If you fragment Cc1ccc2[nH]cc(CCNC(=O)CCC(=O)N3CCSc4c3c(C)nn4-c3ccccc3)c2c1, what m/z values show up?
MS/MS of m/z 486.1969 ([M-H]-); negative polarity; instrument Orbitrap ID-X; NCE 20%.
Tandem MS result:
486.196:77[C27H28N5O2S-] 255.113:100[C15H15N2O2-] 230.075:75[C12H12N3S-] 98.024:56[C4H4NO2-] 56.980:4[C2HS-]
